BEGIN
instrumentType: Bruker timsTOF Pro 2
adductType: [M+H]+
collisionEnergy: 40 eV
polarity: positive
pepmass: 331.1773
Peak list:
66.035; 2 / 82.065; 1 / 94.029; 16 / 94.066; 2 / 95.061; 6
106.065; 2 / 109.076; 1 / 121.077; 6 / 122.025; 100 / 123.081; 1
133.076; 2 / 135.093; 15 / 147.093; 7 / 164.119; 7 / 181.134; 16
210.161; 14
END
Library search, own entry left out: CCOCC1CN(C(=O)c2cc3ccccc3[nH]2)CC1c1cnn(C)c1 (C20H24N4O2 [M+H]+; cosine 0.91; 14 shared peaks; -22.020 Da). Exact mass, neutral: 330.1692. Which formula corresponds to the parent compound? C17H22N4O3. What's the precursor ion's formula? C17H23N4O3+. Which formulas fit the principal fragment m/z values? 181.134 C10H17N2O+; 122.025 C6H4NO2+; 94.029 C5H4NO+. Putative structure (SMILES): CCOCC1CN(C(=O)c2ccc(O)nc2)CC1c1cnn(C)c1.
